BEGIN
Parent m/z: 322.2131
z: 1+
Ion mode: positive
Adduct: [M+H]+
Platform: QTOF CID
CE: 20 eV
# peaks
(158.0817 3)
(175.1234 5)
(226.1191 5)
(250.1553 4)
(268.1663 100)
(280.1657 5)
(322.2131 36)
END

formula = C17H27N3O3
smiles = CC(C)n1cc(C2CN(C(=O)COCC3CC3)CC2CO)cn1
